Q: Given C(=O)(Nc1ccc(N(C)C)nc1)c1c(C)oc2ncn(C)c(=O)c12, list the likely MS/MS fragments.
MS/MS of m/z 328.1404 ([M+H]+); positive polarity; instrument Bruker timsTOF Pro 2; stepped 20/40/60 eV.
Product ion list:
94.0654,3
95.0606,5
122.0239,3
122.0714,3
123.0794,7
150.0188,12
164.0820,3
191.0456,86
285.1000,3
310.1306,39
313.1176,2
328.1415,100
Ion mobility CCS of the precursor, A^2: 177.4
